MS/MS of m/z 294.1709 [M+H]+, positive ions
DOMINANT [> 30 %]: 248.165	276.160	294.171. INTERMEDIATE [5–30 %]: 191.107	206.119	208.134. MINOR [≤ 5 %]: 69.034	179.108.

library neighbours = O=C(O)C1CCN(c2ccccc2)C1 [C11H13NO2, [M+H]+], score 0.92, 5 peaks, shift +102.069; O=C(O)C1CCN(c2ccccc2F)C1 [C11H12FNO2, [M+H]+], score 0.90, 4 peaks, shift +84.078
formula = C16H23NO4
fragments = 276.160 C16H22NO3+; 248.165 C15H22NO2+; 208.134 C12H18NO2+; 206.119 C12H16NO2+; 191.107 C12H15O2+
neutral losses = H2O (water) to 276.160
rdbe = 6
name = 1-[3-(3,5-dimethoxyphenyl)pyrrolidin-1-yl]-2-hydroxy-2-methylpropan-1-one
smiles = COc1cc(OC)cc(C2CCN(C(=O)C(C)(C)O)C2)c1
instrument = Bruker timsTOF Pro 2
collision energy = 20 eV
ccs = 172.7
